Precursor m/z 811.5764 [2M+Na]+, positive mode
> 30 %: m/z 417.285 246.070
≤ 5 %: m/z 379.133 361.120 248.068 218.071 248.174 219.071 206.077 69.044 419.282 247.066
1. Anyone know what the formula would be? C21H38N4O3
2. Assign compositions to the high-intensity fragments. 417.285 C21H38N4NaO3+
3. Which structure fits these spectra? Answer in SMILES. CCOC1CCCCC1NC(=O)N1CCC(NC(=O)NC2CCCCC2)CC1
4. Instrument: Bruker timsTOF Pro 2
5. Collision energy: 60 eV
6. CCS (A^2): 284.3
